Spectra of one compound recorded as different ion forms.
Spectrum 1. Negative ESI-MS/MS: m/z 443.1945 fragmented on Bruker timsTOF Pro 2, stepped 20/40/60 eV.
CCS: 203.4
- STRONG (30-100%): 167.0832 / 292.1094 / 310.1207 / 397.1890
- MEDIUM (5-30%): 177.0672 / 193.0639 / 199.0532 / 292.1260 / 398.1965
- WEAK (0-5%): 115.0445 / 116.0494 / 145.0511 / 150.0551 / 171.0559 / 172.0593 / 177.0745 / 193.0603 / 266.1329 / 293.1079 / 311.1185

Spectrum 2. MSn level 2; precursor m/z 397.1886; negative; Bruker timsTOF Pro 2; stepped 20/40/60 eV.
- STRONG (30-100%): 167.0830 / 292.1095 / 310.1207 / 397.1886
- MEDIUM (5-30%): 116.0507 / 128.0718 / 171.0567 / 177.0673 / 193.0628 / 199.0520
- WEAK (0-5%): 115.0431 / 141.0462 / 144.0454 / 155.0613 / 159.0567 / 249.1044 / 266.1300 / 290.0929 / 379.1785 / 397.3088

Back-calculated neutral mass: 398.1963 from 443.1945 as [M+HCOO]-, 398.1959 from 397.1886 as [M-H]-.
{"formula": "C21H26N4O4", "fragments": "from the [M+HCOO]- precursor, 398.1965 C21H26N4O4-, 397.1890 C21H25N4O4-, 310.1207 C17H16N3O3-, 292.1094 C17H14N3O2-, 167.0832 C8H11N2O2-", "smiles": "O=C(NCC(=O)N1CCCCC1C(=O)N1CCOCC1)c1cc2ccccc2[nH]1", "name": "N-{2-[2-(morpholine-4-carbonyl)piperidin-1-yl]-2-oxoethyl}-1H-indole-2-carboxamide"}
